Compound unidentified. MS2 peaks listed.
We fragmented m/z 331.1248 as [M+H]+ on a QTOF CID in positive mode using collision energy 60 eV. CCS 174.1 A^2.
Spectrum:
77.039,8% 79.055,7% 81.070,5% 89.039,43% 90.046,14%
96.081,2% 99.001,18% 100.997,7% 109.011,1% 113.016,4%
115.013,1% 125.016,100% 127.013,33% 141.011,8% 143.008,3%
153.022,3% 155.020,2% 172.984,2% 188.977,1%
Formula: C15H23ClN2O2S
Smiles: Cc1ccc(S(=O)(=O)NCC2(N(C)C)CCCC2)c(Cl)c1
